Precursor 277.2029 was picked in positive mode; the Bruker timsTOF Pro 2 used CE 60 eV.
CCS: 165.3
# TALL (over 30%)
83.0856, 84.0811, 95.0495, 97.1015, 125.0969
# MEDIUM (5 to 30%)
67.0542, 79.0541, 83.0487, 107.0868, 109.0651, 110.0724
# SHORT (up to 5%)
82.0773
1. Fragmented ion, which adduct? [M+H]+
2. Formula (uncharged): C15H24N4O
3. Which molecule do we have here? 1-(2,2,3,3-tetramethylcyclopropanecarbonyl)-4-(1H-1,2,3-triazol-1-yl)piperidine
4. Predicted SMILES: CC1(C)C(C(=O)N2CCC(n3ccnn3)CC2)C1(C)C
